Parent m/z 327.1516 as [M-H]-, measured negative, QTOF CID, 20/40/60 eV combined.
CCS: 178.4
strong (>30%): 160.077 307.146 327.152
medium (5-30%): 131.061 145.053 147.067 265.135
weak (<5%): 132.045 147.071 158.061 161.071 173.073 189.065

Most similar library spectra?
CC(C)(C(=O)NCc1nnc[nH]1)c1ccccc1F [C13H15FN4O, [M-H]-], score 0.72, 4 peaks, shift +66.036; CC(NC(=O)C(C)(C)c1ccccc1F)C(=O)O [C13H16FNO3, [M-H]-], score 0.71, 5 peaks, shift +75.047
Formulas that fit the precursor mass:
C19H21FN2O2 (+0.5 ppm), C17H26FO3P (-4.5 ppm), C15H17FN8 (+8.7 ppm); 40 CHNOPSFCl formulas within 10 ppm
Elemental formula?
C19H21FN2O2
Peak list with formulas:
307.146 C19H19N2O2-, 160.077 C10H10NO-, 145.053 C9H7NO-
What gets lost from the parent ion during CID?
FH (hydrogen fluoride) to 307.146
Give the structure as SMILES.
C(C)(=O)Nc1cccc(CNC(=O)C(C)(C)c2ccccc2F)c1
